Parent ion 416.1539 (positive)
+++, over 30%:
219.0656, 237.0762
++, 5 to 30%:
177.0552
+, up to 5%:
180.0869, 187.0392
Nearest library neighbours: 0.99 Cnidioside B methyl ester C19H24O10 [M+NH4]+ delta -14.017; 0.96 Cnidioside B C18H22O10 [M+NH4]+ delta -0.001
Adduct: [M+NH4]+
Exact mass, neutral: 398.1213
Which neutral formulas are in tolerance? C11H18F3N8O3P (+2.3 ppm), C18H22O10 (-3.1 ppm), C18H18F4N4S (+3.1 ppm), C16H20F5N2O2P (+4.6 ppm); 92 CHNOPSFCl formulas within 5 ppm
Molecular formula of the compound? C18H22O10
Structural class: Carbohydrates and carbohydrate conjugates
Which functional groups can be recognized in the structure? carboxylic acid, alcohol, methoxy, glycoside, benzene ring, furan
Structure, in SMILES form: COc1cc2occc2c(OC2OC(CO)C(O)C(O)C2O)c1CCC(=O)O
Instrument: Orbitrap ID-X
Which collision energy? NCE 15%
